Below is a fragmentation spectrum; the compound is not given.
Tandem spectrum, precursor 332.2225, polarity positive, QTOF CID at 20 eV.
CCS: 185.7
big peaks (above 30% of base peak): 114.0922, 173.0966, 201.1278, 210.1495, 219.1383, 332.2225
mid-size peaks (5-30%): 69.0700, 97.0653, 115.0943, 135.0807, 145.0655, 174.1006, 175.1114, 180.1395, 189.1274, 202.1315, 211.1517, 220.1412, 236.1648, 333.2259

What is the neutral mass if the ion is [M+H]+? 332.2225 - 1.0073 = 331.2152 Da.
Filtering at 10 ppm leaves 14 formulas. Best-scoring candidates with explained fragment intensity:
C13H29N7OS -0.6 ppm, 45%
C20H29NO3 +1.4 ppm, 68%
C13H26FN7O2 +6.1 ppm, 56%
Most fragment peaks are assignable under C20H29NO3, so it is kept (+1.4 ppm, RDBE 7).
My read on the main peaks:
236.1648 C14H22NO2+, loss of C6H8O
219.1383 C14H19O2+, loss of C6H11NO
210.1495 C12H20NO2+, loss of C8H10O
201.1278 C14H17O+, loss of C6H13NO2
173.0966 C12H13O+, loss of C8H17NO2
114.0922 C6H12NO+, loss of C14H18O2
97.0653 C6H9O+, loss of C14H21NO2
Answer: N-{[4-(4-ethoxyphenyl)oxan-4-yl]methyl}cyclopentanecarboxamide; C20H29NO3; CCOc1ccc(C2(CNC(=O)C3CCCC3)CCOCC2)cc1
